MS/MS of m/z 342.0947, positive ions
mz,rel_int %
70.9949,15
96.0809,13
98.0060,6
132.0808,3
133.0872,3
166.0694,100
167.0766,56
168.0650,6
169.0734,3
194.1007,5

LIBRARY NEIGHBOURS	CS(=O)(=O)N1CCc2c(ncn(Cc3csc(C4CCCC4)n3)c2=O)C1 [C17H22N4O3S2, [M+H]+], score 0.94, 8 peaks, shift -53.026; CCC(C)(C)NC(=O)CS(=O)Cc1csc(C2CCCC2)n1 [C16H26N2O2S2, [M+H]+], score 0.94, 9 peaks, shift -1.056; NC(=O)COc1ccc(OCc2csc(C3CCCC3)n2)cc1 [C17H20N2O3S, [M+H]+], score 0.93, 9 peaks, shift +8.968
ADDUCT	[M+H]+
FORMULA	C14H19N3O3S2
GROUPS	sulfone, thiazole
SMILES	Cc1noc(C(C)S(=O)(=O)Cc2csc(C3CCCC3)n2)n1
INSTRUMENT	Bruker timsTOF Pro 2
COLLISION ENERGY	40 eV
CCS	173.0
